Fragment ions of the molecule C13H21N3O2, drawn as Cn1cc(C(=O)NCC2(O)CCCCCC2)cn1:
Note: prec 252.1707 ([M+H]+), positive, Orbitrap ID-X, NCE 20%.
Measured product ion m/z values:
109.0393;100 = C5H5N2O+, 109.1008;5 = C8H13+, 126.0659;11 = C5H8N3O+, 138.0659;7 = C6H8N3O+
234.1602;63 = C13H20N3O+
